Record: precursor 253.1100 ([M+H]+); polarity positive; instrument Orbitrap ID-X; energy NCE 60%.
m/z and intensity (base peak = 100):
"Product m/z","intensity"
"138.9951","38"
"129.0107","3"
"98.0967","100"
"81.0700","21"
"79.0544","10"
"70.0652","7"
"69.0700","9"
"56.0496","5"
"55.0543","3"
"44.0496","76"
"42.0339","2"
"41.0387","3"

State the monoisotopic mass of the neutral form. 252.1029. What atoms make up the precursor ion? C13H18ClN2O+. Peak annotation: 138.9951 C7H4ClO+; 98.0967 C6H12N+; 44.0496 C2H6N+. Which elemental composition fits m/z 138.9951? C7H4ClO+. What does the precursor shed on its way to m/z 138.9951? C6H14N2. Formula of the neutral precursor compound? C13H17ClN2O. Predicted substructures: amide; secondary amine; benzene ring; aryl chloride. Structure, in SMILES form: O=C(NC1CCCNCC1)c1cccc(Cl)c1. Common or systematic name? N-(Azepan-4-yl)-3-chlorobenzamide.
